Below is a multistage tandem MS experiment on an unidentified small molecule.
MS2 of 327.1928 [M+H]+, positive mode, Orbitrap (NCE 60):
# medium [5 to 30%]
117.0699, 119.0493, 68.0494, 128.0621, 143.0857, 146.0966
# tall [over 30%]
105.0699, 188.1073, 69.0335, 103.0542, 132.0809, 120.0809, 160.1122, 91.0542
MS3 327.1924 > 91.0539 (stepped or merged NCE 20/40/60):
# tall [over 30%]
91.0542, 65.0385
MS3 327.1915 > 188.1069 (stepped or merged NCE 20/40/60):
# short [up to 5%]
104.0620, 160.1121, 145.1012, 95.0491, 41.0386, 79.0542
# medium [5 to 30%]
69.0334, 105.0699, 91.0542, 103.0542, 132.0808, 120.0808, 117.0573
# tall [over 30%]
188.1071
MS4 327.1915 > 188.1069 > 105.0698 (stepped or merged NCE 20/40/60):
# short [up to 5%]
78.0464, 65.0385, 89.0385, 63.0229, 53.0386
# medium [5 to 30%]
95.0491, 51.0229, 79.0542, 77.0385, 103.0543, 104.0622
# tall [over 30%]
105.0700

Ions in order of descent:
C17H23N6O+ -(C10H16N6O)-> C7H7+
C17H23N6O+ -(C5H9N5)-> C12H14NO+ -(C4H5NO)-> C8H9+
{"formula": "C17H22N6O", "smiles": "CN(c1nnnn1Cc1ccc(CN2CCCC2=O)cc1)C1CC1"}
